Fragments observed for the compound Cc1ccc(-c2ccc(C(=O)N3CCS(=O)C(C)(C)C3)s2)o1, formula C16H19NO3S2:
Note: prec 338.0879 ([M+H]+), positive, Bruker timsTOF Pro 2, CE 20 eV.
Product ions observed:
```
[130.069, 10] [C6H12NS+]
[191.017, 100] [C10H7O2S+]
[193.014, 5]
[262.091, 3]
[338.088, 12] [C16H20NO3S2+]
```
Ion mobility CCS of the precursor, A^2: 176.7
